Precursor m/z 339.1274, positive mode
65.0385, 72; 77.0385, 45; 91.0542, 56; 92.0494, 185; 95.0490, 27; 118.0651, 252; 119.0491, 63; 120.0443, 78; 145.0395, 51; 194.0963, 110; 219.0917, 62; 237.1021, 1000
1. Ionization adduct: [M+H]+
2. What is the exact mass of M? 338.1201
3. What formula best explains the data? C18H18N4OS
4. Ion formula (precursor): C18H19N4OS+
5. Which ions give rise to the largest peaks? 237.1021 C15H13N2O+, 219.0917 C15H11N2+, 91.0542 C7H7+
6. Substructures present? benzene ring, pyrimidine
7. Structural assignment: c1(C)ccc(-c2nc3ccccc3c(=O)n2NC(=S)NCC)cc1
8. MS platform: Orbitrap ID-X, MSn scans merged into one pseudo-MS2
9. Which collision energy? stepped or merged NCE 15/20/40/60
